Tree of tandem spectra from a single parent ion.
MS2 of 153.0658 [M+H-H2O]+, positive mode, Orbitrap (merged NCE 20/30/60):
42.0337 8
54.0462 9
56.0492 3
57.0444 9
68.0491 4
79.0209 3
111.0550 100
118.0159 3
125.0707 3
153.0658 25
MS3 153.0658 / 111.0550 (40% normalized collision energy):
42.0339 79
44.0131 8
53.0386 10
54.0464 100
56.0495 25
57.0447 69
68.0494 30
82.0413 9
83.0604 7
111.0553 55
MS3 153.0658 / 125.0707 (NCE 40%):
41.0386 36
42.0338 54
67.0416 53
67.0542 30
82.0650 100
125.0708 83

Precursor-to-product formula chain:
C7H9N2O2+, minus C2H2O gives C5H7N2O+
C7H9N2O2+, minus CO gives C6H9N2O+
{"formula": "C7H10N2O3", "smiles": "CC1=NNC(=O)C1CCC(=O)O"}
